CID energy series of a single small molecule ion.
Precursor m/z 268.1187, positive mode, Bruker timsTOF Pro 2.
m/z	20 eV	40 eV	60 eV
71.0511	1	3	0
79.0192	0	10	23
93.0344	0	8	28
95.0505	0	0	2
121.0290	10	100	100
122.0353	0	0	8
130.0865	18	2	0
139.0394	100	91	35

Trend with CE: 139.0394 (C7H7O3+) dominant early, 121.0290 (C7H5O2+) dominant late.
Fragmented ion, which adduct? [M+H]+
Which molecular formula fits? C13H17NO5
Report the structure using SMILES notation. Cc1oc(CN(C)C(=O)C2CCCO2)cc1C(=O)O
